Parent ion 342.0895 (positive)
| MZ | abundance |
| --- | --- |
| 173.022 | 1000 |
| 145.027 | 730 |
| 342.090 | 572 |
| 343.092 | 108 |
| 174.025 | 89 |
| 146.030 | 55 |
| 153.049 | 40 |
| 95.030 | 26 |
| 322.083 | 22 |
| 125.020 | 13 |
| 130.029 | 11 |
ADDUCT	[M+H]+
NEUTRAL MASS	341.0810
FORMULA	C15H14F3N3OS
RDBE	9
SMILES	O=C(c1ccccc1C(F)(F)F)N1CCN(c2nccs2)CC1
INSTRUMENT	Bruker timsTOF Pro 2
COLLISION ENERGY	20/40/60 eV combined
CCS	171.6
